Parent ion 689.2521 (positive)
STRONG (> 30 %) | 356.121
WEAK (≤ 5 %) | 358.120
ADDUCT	[2M+Na]+
FORMULA	C17H20FN3OS
RDBE	9
INSTRUMENT	Bruker timsTOF Pro 2
COLLISION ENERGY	20/40/60 eV combined
CCS	243.0
